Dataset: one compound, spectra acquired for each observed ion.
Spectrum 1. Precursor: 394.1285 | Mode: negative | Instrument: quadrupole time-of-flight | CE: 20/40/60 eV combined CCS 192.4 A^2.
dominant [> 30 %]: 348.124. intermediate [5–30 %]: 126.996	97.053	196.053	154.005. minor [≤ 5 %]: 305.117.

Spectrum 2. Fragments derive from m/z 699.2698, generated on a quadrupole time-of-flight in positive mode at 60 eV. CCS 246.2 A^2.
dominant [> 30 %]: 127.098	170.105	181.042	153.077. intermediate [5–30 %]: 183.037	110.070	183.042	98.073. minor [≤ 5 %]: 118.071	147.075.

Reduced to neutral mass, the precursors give 349.1303 from 394.1285 as [M+HCOO]-; 349.1313 from 699.2698 as [2M+H]+.
FORMULA: C16H20ClN5O2
FRAGMENTS: from the [M+HCOO]- precursor, 348.124 C16H19ClN5O2-; 196.053 C10H11ClNO-; 154.005 C7H5ClNO-; 126.996 C6H4ClO-; 97.053 C3H5N4-
SMILES: c12ccc(Cl)cc1OCCCC2NC(=O)NCc1nncn1CC
NAME: 1-(8-chloro-2,3,4,5-tetrahydro-1-benzoxepin-5-yl)-3-[(4-ethyl-4H-1,2,4-triazol-3-yl)methyl]urea
